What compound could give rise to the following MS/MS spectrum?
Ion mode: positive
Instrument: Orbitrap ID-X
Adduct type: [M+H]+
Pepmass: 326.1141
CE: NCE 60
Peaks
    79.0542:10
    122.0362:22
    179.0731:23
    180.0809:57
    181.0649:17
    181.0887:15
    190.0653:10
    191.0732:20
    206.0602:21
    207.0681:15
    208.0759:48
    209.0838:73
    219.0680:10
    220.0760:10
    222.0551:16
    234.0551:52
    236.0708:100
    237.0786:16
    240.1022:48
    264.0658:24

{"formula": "C17H15N3O4", "name": "1-(3,4-dimethoxyphenyl)-5-phenyl-1H-1,2,3-triazole-4-carboxylic acid", "smiles": "COc1ccc(-n2nnc(C(=O)O)c2-c2ccccc2)cc1OC"}
